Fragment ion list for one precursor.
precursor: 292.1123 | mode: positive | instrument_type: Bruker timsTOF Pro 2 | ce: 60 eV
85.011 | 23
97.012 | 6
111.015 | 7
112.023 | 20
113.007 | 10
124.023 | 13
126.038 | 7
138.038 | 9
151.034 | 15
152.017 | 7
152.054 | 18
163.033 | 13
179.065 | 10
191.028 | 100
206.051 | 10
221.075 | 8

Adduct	[M+H]+
Formula	C14H17N3O2S
Groups	amide, pyrrolidine, thiazole
Smiles	CC(=O)N1CCC(c2nc(-c3c(C)noc3C)cs2)C1
Name	1-{3-[4-(3,5-dimethyl-1,2-oxazol-4-yl)-1,3-thiazol-2-yl]pyrrolidin-1-yl}ethan-1-one
